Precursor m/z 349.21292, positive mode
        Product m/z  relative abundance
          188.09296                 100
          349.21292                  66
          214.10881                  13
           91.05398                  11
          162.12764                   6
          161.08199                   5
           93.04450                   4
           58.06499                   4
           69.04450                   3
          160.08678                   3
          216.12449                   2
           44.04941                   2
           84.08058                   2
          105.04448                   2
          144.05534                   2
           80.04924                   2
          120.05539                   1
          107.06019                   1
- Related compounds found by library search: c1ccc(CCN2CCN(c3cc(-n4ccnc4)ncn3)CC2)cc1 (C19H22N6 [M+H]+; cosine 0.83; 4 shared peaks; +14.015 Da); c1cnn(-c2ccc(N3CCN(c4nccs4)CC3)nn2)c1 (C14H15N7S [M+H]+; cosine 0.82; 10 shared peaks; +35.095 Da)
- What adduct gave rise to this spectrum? [M+H]+
- Formula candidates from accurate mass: C19H34ClFS (+0.8 ppm), C20H24N6 (-1.7 ppm), C17H30F2N2OS (+2.7 ppm); 13 CHNOPSFCl formulas within 5 ppm
- Which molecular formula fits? C20H24N6
- Peak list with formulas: 214.10881 C11H12N5+, 188.09296 C9H10N5+, 91.05398 C7H7+
- Hallmark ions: 91.05398 = benzyl/tropylium
- Please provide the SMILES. c1ccc(CCCN2CCN(c3cc(-n4cccn4)ncn3)CC2)cc1
- Name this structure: 4-[4-(3-phenylpropyl)piperazin-1-yl]-6-(1H-pyrazol-1-yl)pyrimidine
- Instrument: Orbitrap ID-X
- Which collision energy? stepped or merged NCE 20/45/60
